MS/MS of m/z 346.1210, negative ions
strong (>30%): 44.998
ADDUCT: [M+HCOO]-
CANDIDATE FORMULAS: C7H18F2N7O2P (+0.1 ppm), C16H16FN3O2 (+0.5 ppm), C9H16FN9S (-1.8 ppm); 17 CHNOPSFCl formulas within 5 ppm
FORMULA: C16H16FN3O2
PRECURSOR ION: C17H17FN3O4-
SMILES: C1COCCN1c1cc2c(cc1F)c(=O)c(C#N)cn2CC
INSTRUMENT: Orbitrap ID-X
COLLISION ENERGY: NCE 60
